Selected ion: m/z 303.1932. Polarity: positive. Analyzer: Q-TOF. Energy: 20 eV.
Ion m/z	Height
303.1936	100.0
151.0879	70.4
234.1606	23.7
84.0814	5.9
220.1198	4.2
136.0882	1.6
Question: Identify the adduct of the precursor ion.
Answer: [M+H]+
Question: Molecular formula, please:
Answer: C15H22N6O
Question: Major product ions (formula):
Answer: 234.1606 C13H20N3O+; 151.0879 C8H11N2O+; 84.0814 C5H10N+
Question: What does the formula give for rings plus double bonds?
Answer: 8
Question: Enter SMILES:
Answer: CC(C)c1cc(C(=O)N2CCCCC2c2nc[nH]n2)nn1C
Question: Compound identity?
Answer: 1-[1-methyl-5-(propan-2-yl)-1H-pyrazole-3-carbonyl]-2-(1H-1,2,4-triazol-3-yl)piperidine
